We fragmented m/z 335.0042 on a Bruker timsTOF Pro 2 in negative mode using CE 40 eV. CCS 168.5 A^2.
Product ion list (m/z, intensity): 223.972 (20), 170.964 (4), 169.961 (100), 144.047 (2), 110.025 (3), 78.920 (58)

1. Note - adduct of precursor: [M-H]-
2. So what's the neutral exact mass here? 336.0110
3. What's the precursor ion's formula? C14H12BrN2O3-
4. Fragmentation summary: 223.972 C9H7BrNO-; 169.961 C6H5BrN-; 110.025 C5H4NO2-; 78.920 Br-
5. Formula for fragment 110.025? C5H4NO2-
6. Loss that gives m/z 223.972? C5H5NO2
7. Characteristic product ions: 78.920 = bromide
8. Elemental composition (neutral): C14H13BrN2O3
9. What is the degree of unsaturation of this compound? 9
10. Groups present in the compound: amide; benzene ring; furan; aryl bromide
11. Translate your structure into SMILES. O=C(CCNC(=O)c1ccco1)Nc1cccc(Br)c1
12. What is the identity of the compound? N-(3-bromophenyl)-3-[(furan-2-yl)formamido]propanamide
